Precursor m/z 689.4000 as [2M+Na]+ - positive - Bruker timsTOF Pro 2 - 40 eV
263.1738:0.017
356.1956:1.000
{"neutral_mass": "333.2052", "formula": "C18H27N3O3", "smiles": "COCCC1(C(=O)N2CCC(NC(=O)c3ccc[nH]3)CC2)CCC1"}
